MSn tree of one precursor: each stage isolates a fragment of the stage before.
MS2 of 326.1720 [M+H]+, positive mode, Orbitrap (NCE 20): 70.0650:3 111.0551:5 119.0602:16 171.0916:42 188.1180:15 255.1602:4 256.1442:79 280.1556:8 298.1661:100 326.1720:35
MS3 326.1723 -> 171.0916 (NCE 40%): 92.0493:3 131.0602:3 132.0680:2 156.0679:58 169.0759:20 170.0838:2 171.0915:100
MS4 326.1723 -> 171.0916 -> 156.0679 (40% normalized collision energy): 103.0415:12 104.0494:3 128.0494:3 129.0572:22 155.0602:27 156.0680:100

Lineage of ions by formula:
C16H20N7O+ -(C5H9N5O)-> C11H11N2+ -(CH3)-> C10H8N2+
FORMULA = C16H19N7O
SMILES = O=C(CCCn1cnnn1)N1CCCC1c1nc2ccccc2[nH]1
